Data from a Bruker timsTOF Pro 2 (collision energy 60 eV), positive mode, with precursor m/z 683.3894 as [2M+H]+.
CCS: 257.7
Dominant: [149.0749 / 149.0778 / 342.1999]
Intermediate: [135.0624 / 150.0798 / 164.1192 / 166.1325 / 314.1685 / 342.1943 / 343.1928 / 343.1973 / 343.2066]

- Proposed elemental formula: C20H24FN3O
- Groups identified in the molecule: amide, benzene ring, pyrrolidine, pyrazole, aryl fluoride
- Output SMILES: Cn1cc(CC2CCN(C(=O)C3(c4cccc(F)c4)CCC3)C2)cn1
- Known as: 4-({1-[1-(3-fluorophenyl)cyclobutanecarbonyl]pyrrolidin-3-yl}methyl)-1-methyl-1H-pyrazole
